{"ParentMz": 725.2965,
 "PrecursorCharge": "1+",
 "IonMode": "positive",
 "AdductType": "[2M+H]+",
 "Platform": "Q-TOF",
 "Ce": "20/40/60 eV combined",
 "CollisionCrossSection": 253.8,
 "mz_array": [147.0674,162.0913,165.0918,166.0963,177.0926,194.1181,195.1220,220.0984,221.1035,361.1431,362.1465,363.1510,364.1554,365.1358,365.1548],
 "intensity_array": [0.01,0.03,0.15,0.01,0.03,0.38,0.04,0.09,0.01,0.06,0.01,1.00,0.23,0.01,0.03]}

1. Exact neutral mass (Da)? 362.1442
2. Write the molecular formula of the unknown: C19H20F2N2O3
3. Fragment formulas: 363.1510 C19H21F2N2O3+; 194.1181 C11H16NO2+; 162.0913 C10H12NO+
4. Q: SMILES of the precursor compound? COc1cc2c(cc1OC)CN(C(=O)NCc1cc(F)ccc1F)CC2
